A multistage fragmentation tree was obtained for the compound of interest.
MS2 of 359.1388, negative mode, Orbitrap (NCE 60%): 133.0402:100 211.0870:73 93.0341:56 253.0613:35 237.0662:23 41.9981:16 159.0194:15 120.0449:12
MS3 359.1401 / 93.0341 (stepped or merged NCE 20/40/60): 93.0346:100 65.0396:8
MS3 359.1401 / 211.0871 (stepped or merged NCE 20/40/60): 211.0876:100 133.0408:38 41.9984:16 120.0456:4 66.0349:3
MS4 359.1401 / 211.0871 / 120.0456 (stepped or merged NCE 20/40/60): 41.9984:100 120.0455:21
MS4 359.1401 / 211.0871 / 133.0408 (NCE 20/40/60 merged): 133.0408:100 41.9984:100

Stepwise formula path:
C22H19N2O3-, minus C16H14N2O2 gives C6H5O-
C22H19N2O3-, minus C9H8O2 gives C13H11N2O-, minus C6H5N gives C7H6NO-
C22H19N2O3-, minus C9H8O2 gives C13H11N2O-, minus C6H6 gives C7H5N2O-
Question: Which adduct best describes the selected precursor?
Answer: [M-H]-
Question: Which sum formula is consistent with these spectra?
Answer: C22H20N2O3
Question: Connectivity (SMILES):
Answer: CCOc1ccccc1C(=O)Nc1cccc(NC(=O)c2ccccc2)c1
